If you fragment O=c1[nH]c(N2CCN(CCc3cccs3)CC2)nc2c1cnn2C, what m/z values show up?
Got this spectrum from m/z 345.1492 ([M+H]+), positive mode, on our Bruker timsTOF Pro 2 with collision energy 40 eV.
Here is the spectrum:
| m/z | rel. int. |
|---|---|
| 192.0889 | 999 |
| 111.0269 | 876 |
| 218.1045 | 505 |
| 149.0466 | 336 |
| 247.1308 | 164 |
| 190.0730 | 107 |
| 216.0888 | 81 |
| 232.1070 | 75 |
